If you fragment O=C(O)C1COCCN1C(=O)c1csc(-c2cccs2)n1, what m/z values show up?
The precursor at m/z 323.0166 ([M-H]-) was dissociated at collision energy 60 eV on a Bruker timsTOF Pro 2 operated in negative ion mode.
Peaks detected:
165.980,"100"(C7H4NS2-)  82.996,"38"(C4H3S-)  170.028,"11"  140.018,"9"  84.976,"6"  190.974,"6"(C8H3N2S2-)  119.026,"4"
Ion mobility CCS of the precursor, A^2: 242.3
